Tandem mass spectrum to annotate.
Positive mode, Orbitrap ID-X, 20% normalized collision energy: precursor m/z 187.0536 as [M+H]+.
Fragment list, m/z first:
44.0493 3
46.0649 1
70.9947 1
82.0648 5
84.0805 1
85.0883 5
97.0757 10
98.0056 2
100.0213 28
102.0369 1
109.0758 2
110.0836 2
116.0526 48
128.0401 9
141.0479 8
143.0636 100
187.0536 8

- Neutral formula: C7H10N2O2S
- Annotated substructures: carboxylic acid, tertiary amine, thiazole
- Title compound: 2-(dimethylamino)-2-(1,3-thiazol-4-yl)acetic acid
- Deduced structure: CN(C)C(C(=O)O)c1cscn1
